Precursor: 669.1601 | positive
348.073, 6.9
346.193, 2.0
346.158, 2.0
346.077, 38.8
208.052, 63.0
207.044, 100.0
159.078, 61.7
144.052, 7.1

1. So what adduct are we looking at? [2M+Na]+
2. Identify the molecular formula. C15H18ClN3OS
3. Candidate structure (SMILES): Cc1nnc(CS(=O)C(C)c2ccc(Cl)cc2)n1C1CC1
4. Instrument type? Bruker timsTOF Pro 2
5. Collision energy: 40 eV
6. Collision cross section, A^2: 254.0
